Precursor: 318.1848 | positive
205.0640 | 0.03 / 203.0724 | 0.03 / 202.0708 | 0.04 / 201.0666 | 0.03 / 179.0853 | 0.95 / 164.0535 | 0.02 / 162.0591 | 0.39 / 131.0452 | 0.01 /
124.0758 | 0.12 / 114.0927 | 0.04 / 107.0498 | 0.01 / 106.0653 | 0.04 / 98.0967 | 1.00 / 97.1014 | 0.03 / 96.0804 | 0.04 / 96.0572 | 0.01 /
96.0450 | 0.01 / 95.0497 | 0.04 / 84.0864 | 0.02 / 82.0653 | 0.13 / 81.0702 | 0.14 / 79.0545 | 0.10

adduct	[M+H]+
candidate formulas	C14H27N3O3S (+0.7 ppm), C14H25ClFN5 (-2.3 ppm), C9H22F3N7O2 (-3.7 ppm); 20 CHNOPSFCl formulas within 10 ppm
formula	C14H27N3O3S
precursor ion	C14H28N3O3S+
smiles	C1CC(CS(N)(=O)=O)CCN1C(=O)NCC1CCC(C)C1
instrument	Bruker timsTOF Pro 2
collision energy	40 eV
ccs	175.4
